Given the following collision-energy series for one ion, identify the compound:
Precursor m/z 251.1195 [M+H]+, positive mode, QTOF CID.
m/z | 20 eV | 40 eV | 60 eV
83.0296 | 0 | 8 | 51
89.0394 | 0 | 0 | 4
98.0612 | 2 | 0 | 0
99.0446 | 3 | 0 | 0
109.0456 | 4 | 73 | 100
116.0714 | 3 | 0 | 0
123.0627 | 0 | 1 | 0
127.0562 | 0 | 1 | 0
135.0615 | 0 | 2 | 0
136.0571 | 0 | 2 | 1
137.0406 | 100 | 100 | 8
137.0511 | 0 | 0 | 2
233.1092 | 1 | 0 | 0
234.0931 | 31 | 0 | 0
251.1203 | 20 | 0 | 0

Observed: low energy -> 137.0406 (C8H6FO+) base peak; high energy -> 109.0456 (C7H6F+) base peak.
{"fragments": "234.0931 C13H13FNO2+, 137.0406 C8H6FO+, 109.0456 C7H6F+", "formula": "C13H15FN2O2", "smiles": "Cc1cc(C(=O)NC2CCC(=O)NC2)ccc1F"}
